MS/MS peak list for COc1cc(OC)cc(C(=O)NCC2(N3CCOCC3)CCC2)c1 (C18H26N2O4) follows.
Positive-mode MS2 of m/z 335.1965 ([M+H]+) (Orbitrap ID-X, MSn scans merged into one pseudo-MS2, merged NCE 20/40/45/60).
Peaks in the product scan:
51.0229:93 79.0178:100 107.0127:58 122.0361:99 137.0597:45 155.0702:60 165.0547:78 335.1960:32
